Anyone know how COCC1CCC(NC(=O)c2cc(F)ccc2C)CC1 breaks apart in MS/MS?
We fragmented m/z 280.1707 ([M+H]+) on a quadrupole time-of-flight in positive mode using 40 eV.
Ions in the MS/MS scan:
mz:137.0403 int:100; mz:109.0454 int:76; mz:95.0862 int:34; mz:111.0612 int:28; mz:154.0669 int:16; mz:93.0706 int:5; mz:83.0302 int:5; mz:91.0550 int:2
